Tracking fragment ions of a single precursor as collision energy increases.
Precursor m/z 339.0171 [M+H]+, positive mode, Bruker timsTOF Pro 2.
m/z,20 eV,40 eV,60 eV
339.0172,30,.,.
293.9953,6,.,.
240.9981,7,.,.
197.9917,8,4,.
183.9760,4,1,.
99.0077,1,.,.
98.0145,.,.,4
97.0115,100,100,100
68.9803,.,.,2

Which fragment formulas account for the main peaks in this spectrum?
97.0115 C5H5S+
What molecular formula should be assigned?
C14H15BrN2OS
Assigned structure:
CN(Cc1ccsc1)C(C(N)=O)c1cccc(Br)c1
What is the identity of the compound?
2-(3-bromophenyl)-2-{methyl[(thiophen-3-yl)methyl]amino}acetamide
